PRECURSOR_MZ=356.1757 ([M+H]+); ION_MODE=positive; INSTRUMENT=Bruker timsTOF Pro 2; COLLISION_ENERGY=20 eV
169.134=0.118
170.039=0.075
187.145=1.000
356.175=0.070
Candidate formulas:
C23H21N3O (-0.1 ppm), C15H25N5O3S (+1.7 ppm), C22H26ClNO (-5.3 ppm), C12H29N5O3S2 (-7.8 ppm), C13H24F3N5OS (+8.6 ppm); 46 CHNOPSFCl formulas within 10 ppm
Candidate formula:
C15H25N5O3S
Note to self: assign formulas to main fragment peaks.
187.145 C9H19N2O2+; 170.039 C6H8N3OS+; 169.134 C9H17N2O+
Which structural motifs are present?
amide, alcohol, urea, piperidine
Structure, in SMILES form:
CCCc1nnc(NC(=O)N2CCCC(O)(CC(=O)N(C)C)C2)s1
